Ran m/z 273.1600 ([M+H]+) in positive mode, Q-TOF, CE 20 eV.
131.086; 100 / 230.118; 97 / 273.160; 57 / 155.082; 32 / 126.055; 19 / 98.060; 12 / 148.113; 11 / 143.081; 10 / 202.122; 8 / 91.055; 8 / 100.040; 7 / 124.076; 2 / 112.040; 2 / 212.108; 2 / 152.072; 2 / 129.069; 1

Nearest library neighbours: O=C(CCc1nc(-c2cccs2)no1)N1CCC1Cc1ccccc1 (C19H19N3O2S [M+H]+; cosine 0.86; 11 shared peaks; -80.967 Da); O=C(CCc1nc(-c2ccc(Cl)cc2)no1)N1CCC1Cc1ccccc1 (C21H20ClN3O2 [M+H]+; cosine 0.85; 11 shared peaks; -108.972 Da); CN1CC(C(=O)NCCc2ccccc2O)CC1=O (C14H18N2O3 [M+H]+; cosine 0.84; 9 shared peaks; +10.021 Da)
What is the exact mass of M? 272.1525
Which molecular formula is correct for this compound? C16H20N2O2
Which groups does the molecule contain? amide, lactam, benzene ring
What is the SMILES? CN1CC(C(=O)NCC2CC2c2ccccc2)CC1=O
